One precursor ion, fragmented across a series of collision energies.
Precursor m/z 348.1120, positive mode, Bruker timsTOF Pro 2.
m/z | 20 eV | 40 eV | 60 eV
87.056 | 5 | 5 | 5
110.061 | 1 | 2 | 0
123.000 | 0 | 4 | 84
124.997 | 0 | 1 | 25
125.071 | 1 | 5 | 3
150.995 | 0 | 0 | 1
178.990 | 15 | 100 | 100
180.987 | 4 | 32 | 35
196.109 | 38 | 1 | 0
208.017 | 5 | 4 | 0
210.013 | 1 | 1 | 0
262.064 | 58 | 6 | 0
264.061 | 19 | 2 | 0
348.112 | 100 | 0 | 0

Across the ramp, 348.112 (C17H19ClN3O3+) is the base peak at the low end and 178.990 (C9H4ClO2+) at the high end.
Adduct: [M+H]+
Fragments: 262.064 C14H13ClNO2+, 196.109 C9H14N3O2+, 178.990 C9H4ClO2+, 123.000 C7H4Cl+
Formula: C17H18ClN3O3
Smiles: O=C(c1cc2cc(Cl)ccc2o1)N1CCC(N2CCNC2=O)CC1
